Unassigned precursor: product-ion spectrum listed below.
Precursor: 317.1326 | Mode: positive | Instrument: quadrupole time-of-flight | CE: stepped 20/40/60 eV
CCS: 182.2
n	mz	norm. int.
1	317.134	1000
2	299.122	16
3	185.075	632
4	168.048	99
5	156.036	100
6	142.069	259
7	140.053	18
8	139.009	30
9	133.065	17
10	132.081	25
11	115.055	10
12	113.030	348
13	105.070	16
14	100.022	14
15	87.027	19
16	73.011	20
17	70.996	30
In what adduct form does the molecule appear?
[M+H]+
Monoisotopic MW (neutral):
316.1245
Precursor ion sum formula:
C17H21N2O2S+
Label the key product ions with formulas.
185.075 C8H13N2OS+; 168.048 C8H10NOS+; 156.036 C6H8N2OS+; 142.069 C7H12NS+; 113.030 C5H7NS+
Peak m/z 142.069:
C7H12NS+
Loss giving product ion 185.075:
C9H8O
Write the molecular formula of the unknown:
C17H20N2O2S
In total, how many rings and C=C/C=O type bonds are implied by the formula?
9
What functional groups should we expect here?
amide, alcohol, benzene ring, thiazole
Q: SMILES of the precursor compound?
CCCc1nc(C)c(C(=O)NC2c3ccccc3CC2O)s1
